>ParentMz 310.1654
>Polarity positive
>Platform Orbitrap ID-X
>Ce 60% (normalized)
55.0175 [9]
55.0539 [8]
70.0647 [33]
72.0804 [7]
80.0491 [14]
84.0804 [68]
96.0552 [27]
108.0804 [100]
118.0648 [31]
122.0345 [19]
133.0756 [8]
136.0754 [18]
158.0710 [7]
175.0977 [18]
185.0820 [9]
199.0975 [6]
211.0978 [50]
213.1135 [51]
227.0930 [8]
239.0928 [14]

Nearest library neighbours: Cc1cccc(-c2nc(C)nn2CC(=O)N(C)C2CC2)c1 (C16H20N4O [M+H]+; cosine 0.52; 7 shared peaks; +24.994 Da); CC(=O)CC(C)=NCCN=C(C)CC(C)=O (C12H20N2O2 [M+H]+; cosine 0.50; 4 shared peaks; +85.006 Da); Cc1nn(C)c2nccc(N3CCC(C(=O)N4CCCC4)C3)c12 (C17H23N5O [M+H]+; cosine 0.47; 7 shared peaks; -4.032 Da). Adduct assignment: [M+H]+. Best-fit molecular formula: C17H19N5O. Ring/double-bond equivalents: 11. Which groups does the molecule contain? tertiary amine; benzene ring; pyrrolidine; pyrimidine. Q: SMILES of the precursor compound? Cc1cccc(-c2nc3nc(CN4CCCC4)cc(=O)n3[nH]2)c1. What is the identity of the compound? 2-(3-METHYLPHENYL)-5-[(PYRROLIDIN-1-YL)METHYL]-4H,7H-[1,2,4]TRIAZOLO[1,5-A]PYRIMIDIN-7-ONE.
